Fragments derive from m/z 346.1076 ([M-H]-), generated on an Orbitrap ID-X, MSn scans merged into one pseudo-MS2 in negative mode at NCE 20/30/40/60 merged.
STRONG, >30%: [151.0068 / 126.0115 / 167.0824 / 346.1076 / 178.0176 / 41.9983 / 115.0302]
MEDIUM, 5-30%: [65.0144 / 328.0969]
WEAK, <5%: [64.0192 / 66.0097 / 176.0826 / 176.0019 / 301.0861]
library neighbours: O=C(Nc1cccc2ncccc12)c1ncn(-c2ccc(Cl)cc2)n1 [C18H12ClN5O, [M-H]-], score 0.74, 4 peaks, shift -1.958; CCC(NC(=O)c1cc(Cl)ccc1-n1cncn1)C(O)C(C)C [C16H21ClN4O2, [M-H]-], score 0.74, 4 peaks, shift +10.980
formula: C16H18ClN5O2
precursor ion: C16H17ClN5O2-
fragments: 328.0969 C16H15ClN5O-, 178.0176 C8H5ClN3-, 167.0824 C8H11N2O2-, 65.0144 C3HN2-, 41.9983 CNO-
diagnostic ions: 41.9983 = cyanate
smiles: c1cc(Cl)ccc1-n1ncc(C(=O)NC2(C(N)=O)CCCCC2)n1
